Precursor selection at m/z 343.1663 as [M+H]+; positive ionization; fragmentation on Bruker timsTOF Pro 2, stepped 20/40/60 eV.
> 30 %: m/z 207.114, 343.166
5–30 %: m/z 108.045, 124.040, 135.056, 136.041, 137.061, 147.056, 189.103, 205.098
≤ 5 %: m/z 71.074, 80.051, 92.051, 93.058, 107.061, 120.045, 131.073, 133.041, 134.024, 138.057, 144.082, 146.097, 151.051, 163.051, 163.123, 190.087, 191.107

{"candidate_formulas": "C19H22N2O4 (+3.1 ppm), C14H31ClN2OS2 (+7.0 ppm), C9H26N8O2S2 (-8.7 ppm), C18H25F2O2P (+8.8 ppm); 55 CHNOPSFCl formulas within 10 ppm", "formula": "C19H22N2O4", "smiles": "COc1ccc2c(c1)OC(C)(C)CN(Cc1ncccc1C(=O)O)C2"}
